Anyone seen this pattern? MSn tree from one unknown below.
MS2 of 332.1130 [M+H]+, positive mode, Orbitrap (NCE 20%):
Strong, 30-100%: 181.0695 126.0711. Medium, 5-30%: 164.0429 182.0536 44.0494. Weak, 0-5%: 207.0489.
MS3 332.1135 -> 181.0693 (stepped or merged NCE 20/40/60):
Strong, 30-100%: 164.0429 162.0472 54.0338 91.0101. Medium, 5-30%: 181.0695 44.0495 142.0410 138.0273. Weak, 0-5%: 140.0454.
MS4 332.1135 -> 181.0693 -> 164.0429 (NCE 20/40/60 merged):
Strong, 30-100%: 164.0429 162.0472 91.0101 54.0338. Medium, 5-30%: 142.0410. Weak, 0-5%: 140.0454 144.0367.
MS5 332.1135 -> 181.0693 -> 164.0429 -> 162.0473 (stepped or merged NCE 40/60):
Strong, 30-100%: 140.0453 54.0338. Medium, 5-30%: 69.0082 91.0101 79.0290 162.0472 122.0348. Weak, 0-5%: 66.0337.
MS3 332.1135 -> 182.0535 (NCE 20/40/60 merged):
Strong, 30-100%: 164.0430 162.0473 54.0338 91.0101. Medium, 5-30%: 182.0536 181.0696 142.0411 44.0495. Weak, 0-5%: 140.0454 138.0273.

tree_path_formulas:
C13H14F4N5O+ -(C8H6FNO)-> C5H8F3N4+ -(H3N)-> C5H5F3N3+
Top-ranked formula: C13H13F4N5O. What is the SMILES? Cc1cccc(NC(=O)NC(C)c2nc(C(F)(F)F)n[nH]2)c1F.
